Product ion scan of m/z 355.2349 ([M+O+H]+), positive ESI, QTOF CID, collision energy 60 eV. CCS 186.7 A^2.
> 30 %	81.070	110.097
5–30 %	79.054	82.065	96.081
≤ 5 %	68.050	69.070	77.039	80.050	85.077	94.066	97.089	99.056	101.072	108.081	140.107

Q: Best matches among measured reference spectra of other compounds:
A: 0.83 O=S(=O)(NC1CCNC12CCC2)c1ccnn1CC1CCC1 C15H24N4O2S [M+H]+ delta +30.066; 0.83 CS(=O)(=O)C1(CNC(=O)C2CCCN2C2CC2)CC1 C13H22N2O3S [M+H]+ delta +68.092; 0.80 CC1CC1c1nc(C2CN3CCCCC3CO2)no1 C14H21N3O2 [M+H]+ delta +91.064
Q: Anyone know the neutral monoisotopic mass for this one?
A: 338.2318
Q: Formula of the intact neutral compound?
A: C17H30N4O3
Q: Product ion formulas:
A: 110.097 C7H12N+; 96.081 C6H10N+; 81.070 C6H9+
Q: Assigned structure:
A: C1(OC)CCN(C2CCCC2N(C)CC(=O)N2CCNC(=O)C2)C1
